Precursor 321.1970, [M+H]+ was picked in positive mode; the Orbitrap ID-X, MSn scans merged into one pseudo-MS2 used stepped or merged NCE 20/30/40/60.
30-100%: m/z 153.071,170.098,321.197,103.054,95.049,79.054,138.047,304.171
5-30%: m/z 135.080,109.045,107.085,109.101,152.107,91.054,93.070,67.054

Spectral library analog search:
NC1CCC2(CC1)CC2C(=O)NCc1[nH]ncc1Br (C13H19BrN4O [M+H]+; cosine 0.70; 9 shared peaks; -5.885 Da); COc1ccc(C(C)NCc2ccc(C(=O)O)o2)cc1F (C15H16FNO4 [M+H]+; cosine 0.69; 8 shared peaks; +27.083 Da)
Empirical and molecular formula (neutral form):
C18H25FN2O2
Key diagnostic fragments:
109.045 = fluorobenzyl
In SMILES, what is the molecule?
COc1ccc(F)cc1CCNC(=O)C1CC12CCC(N)CC2
